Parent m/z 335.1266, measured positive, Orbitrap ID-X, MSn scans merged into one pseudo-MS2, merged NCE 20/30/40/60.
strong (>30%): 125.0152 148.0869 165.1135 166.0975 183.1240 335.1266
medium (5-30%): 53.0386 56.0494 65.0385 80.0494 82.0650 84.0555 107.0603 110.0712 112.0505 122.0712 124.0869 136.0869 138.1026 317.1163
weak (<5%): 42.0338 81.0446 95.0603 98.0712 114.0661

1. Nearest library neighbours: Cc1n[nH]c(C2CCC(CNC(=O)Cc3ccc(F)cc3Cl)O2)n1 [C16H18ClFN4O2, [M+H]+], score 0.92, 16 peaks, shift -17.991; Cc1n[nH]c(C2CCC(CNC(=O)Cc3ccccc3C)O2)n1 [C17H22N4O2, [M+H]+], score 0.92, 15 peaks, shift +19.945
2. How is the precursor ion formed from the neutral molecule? [M+H]+
3. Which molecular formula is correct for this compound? C16H19ClN4O2
4. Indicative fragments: 125.0152 = chlorobenzyl
5. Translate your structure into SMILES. Cc1nc(C2CCC(CNC(=O)Cc3ccccc3Cl)O2)n[nH]1
